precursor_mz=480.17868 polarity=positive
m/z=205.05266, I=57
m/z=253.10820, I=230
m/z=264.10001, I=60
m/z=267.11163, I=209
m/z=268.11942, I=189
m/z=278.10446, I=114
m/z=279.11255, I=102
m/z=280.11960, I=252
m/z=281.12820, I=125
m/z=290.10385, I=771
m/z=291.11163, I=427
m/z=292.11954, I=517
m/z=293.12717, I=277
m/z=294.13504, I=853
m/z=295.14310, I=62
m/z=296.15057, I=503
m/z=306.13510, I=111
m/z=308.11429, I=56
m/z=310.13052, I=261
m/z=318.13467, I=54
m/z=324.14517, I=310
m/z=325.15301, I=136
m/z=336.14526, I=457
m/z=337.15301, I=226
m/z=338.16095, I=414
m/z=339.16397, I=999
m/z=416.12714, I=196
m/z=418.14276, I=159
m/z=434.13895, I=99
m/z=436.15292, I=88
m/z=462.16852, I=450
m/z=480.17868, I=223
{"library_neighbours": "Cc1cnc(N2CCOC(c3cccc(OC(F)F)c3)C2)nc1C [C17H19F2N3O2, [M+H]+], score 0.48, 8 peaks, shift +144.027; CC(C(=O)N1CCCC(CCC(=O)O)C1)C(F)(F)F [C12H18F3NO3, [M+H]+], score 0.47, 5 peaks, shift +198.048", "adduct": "[M+H]+", "neutral_mass": "479.1724", "candidate_formulas": "C19H27F2N3O9 (-0.3 ppm), C20H31FNO9P (-1.3 ppm), C25H26ClN5O3 (-2.1 ppm); 129 CHNOPSFCl formulas within 5 ppm", "formula": "C25H26ClN5O3", "neutral_losses": "H2O (water) to 462.16852", "smiles": "Cc1cc(N2CCOCC2)cc2[nH]c(-c3c(NCC(O)c4cccc(Cl)c4)cc[nH]c3=O)nc12", "instrument": "Orbitrap ID-X", "collision_energy": "NCE 45"}
